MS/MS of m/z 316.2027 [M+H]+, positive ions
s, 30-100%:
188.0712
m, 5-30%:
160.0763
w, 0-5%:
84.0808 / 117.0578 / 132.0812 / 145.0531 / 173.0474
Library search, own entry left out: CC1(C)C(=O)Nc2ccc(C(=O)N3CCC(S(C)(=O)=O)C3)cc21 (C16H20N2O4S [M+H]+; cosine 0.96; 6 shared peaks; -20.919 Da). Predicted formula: C18H25N3O2. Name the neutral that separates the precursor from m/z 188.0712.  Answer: C7H16N2. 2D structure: CC1(C)C(=O)Nc2ccc(C(=O)N3CCC(N(C)C)CC3)cc21. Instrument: Bruker timsTOF Pro 2. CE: 40 eV. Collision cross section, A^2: 182.3.
